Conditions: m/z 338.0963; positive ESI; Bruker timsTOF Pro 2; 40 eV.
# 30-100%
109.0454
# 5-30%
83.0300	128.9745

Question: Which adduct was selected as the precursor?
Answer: [M+H]+
Question: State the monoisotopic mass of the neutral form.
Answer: 337.0881
Question: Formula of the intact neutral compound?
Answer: C17H17ClFNO3
Question: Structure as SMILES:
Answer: O=C(c1ccoc1Cl)N(Cc1ccc(F)cc1)C1CCOCC1
